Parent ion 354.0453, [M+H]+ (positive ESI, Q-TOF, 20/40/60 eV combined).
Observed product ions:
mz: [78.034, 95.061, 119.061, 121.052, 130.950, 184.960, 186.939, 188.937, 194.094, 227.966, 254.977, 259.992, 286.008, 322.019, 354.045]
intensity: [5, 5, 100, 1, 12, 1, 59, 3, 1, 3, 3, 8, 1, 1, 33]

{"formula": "C14H16BrN3O3", "smiles": "COC1CC(c2ncc[nH]2)N(C(=O)c2oc(Br)cc2C)C1"}
